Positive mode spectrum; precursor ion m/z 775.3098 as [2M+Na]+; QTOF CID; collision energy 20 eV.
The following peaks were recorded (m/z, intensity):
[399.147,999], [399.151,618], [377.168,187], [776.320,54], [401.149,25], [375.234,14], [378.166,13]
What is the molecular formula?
C20H22F2N2O3
